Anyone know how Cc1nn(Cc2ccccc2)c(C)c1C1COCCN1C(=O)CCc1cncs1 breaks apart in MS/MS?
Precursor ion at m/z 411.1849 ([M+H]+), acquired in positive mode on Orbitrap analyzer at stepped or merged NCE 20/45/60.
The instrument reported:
LARGE (over 30%): m/z 91.0539 [C7H7+]
MEDIUM (5 to 30%): m/z 86.0597 [C4H8NO+],411.1847 [C22H27N4O2S+]
SMALL (up to 5%): m/z 65.0383,140.0162 [C6H6NOS+],183.0584 [C8H11N2OS+],187.1230 [C12H15N2+],225.0695 [C10H13N2O2S+]
